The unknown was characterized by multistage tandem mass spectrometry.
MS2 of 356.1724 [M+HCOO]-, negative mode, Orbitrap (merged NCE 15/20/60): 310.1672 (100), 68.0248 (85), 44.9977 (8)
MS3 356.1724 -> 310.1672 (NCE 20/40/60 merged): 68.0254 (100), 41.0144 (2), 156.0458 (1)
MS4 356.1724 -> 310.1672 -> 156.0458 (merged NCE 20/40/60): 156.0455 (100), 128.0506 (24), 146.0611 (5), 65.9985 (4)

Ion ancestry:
C18H22N5O3- -(CH2O2)-> C17H20N5O- -(C7H14N4)-> C10H6NO-
formula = C17H21N5O
smiles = c12ccccc1n(CC(=O)NC(Cn1ccnn1)C(C)C)cc2
